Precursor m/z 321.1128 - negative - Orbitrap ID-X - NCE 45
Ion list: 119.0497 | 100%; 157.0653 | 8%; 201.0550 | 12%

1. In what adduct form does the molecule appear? [M-H]-
2. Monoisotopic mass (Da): 322.1205
3. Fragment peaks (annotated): 201.0550 C12H9O3-; 157.0653 C11H9O-; 119.0497 C8H7O-
4. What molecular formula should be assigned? C20H18O4
5. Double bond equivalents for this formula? 12
6. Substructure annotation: ketone, phenol, benzene ring
7. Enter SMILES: CC1(C)C=Cc2c(ccc(C(=O)C=Cc3ccc(O)cc3)c2O)O1
8. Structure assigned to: Isobavachromene
